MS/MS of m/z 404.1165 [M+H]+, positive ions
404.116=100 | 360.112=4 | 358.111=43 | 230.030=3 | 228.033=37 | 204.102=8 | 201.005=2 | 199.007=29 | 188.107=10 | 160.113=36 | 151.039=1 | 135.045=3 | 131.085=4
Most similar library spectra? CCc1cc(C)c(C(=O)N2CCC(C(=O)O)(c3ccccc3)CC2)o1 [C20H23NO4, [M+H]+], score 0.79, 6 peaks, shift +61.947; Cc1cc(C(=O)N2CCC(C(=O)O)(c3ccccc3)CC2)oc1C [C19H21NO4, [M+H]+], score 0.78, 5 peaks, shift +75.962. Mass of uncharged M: 403.1090. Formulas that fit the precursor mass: C20H21NO6S (+0.7 ppm), C19H24Cl2FNO3 (-6.2 ppm), C12H22FN3O9S (+7.8 ppm); 162 CHNOPSFCl formulas within 10 ppm. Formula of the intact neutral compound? C20H21NO6S. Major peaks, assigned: 358.111 C19H20NO4S+, 228.033 C9H10NO4S+, 199.007 C8H7O4S+, 188.107 C12H14NO+, 160.113 C11H14N+. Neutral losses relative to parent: CH2O2 (formic acid (or H2O + CO)) to 358.111. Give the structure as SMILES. O=C(O)C1(c2ccccc2)CCN(S(=O)(=O)c2ccc3c(c2)OCCO3)CC1. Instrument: Bruker timsTOF Pro 2. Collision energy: 20 eV. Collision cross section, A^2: 192.2.
